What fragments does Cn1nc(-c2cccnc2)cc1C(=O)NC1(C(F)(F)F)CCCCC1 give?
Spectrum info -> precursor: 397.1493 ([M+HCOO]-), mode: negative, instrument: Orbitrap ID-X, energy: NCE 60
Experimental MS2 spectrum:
54.0344: 1.00; 68.9952: 0.55 "CF3-"; 103.0297: 0.26; 158.0717: 0.18 "C9H8N3-"; 44.9977: 0.07; 52.0188: 0.04
